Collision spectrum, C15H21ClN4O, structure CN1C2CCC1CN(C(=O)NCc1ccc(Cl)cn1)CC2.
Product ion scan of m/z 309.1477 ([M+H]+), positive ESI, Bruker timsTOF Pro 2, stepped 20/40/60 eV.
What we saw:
{"Mz": [141.139, 167.118, 126.011, 309.148, 169.016, 111.056, 113.108, 98.097, 81.070, 125.071, 113.072, 96.081, 99.056, 90.034, 79.054], "h": [1.00, 0.41, 0.27, 0.23, 0.15, 0.11, 0.08, 0.08, 0.05, 0.04, 0.04, 0.04, 0.04, 0.04, 0.04]}
Ion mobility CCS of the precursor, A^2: 171.7
